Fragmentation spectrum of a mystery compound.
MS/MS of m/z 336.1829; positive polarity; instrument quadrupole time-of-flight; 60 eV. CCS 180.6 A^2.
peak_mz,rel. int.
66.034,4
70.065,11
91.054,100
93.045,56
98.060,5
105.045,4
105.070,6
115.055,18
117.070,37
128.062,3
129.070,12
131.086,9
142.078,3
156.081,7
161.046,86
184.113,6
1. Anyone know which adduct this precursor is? [M+H]+
2. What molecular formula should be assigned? C19H21N5O
3. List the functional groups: urea; benzene ring; pyridine; pyrrolidine
4. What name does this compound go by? 2-(2-phenylethyl)-N-{[1,2,4]triazolo[4,3-a]pyridin-3-yl}pyrrolidine-1-carboxamide
5. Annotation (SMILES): O=C(Nc1nnc2ccccn12)N1CCCC1CCc1ccccc1
